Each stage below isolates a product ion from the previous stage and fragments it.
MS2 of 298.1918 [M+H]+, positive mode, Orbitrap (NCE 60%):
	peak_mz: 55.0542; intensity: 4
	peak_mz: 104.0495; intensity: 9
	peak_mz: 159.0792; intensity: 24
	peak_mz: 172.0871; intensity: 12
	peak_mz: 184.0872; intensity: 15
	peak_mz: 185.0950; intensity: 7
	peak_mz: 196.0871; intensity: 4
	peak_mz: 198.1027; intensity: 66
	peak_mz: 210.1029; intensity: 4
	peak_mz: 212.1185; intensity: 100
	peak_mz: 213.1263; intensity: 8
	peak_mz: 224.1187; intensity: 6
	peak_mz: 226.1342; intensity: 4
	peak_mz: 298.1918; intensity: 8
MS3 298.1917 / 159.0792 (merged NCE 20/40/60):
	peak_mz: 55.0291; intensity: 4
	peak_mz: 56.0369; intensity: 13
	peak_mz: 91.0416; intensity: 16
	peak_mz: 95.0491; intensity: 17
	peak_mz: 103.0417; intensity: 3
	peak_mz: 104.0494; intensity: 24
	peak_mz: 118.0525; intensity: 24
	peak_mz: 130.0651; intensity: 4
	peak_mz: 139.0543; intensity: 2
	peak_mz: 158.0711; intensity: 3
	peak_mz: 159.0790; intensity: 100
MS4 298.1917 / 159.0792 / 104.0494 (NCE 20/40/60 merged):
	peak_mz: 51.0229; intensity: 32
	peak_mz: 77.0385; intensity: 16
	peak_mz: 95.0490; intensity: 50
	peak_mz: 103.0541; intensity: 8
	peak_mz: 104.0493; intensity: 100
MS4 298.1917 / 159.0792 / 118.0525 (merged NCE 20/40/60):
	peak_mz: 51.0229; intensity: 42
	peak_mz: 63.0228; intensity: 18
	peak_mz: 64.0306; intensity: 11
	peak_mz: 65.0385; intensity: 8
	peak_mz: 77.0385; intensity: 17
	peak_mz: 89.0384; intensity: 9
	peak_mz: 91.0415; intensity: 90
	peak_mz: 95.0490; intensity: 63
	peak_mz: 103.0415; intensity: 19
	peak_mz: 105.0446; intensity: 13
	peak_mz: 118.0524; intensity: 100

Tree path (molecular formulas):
C18H24N3O+, minus C9H15O gives C9H9N3+, minus C2H3N gives C7H6N2+
Question: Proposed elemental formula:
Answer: C18H23N3O
Question: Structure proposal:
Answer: C1CCCn2c(-c3ccccc3)nnc2C1C1CCOCC1
